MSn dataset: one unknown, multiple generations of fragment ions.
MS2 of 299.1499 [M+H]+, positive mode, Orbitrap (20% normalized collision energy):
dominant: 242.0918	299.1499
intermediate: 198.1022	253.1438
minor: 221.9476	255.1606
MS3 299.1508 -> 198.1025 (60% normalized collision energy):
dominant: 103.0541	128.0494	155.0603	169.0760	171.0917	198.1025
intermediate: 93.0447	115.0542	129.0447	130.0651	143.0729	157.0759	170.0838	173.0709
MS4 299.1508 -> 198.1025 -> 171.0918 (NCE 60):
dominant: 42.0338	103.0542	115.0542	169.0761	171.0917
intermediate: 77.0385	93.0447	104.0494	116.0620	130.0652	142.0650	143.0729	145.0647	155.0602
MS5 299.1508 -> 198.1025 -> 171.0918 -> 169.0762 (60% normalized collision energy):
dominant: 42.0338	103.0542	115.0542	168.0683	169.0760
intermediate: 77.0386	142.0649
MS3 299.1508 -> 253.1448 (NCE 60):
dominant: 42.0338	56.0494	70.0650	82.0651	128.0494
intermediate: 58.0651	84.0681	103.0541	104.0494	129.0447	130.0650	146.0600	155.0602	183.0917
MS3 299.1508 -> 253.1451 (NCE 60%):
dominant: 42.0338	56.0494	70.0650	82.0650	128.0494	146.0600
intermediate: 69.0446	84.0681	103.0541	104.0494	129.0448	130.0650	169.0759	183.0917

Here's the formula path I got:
C16H19N4O2+ -(C4H7NO2)-> C12H12N3+ -(CHN)-> C11H11N2+ -(H2)-> C11H9N2+
C16H19N4O2+ -(CH2O2)-> C15H17N4+
C16H19N4O2+ -(CH2O2)-> C15H17N4+
1. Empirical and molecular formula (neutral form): C16H18N4O2
2. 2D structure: CN1CCN(c2nc(C(=O)O)cc(-c3ccccc3)n2)CC1
